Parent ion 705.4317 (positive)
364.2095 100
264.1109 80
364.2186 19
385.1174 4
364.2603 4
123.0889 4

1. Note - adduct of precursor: [2M+Na]+
2. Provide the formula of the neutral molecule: C19H27N5O
3. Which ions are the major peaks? 364.2095 C19H27N5NaO+, 264.1109 C14H15N3NaO+, 123.0889 C5H12N2Na+
4. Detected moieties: secondary amine, urea, benzene ring, pyrrolidine, imidazole
5. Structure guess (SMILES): O=C(NCc1nccn1CCCc1ccccc1)NCC1CCCN1
6. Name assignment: 1-{[1-(3-phenylpropyl)-1H-imidazol-2-yl]methyl}-3-[(pyrrolidin-2-yl)methyl]urea
7. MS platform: Bruker timsTOF Pro 2
8. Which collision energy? 40 eV
9. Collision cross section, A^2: 274.5
